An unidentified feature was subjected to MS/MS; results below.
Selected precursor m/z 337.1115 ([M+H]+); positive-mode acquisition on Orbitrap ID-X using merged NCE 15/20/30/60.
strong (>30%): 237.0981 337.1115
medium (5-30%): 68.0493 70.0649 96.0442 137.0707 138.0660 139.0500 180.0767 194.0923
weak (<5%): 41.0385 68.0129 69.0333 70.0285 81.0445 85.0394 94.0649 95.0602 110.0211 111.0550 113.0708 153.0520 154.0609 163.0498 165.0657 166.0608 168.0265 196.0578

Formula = C12H15F3N4O4
Groups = aniline nitrogen, carbamate, pyrrolidine, pyrimidine, trifluoromethyl
Smiles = Cn1c(=O)cc(N2CCC(NC(=O)OCC(F)(F)F)C2)[nH]c1=O
